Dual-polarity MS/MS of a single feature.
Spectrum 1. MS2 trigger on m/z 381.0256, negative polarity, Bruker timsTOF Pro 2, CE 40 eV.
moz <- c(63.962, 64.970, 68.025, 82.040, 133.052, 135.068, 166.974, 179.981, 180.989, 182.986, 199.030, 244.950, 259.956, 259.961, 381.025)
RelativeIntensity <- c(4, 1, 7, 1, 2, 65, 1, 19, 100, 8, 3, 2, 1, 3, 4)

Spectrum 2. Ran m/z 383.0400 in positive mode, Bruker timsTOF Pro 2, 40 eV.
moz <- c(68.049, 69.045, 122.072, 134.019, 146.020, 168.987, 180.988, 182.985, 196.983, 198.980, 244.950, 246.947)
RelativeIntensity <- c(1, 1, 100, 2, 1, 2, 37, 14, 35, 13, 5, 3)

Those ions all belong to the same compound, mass 382.0329 from 381.0256 as [M-H]-, 382.0327 from 383.0400 as [M+H]+.
- Give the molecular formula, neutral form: C15H15ClN4O2S2
- Major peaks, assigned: from the [M+H]+ precursor, 244.950 C9H6ClO2S2+, 180.988 C9H6ClS+, 122.072 C6H8N3+
- What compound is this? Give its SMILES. Cc1sc2ccc(Cl)cc2c1S(=O)(=O)NC1CCCn2ncnc21
- Identify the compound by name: 5-chloro-2-methyl-N-{5H,6H,7H,8H-[1,2,4]triazolo[1,5-a]pyridin-8-yl}-1-benzothiophene-3-sulfonamide
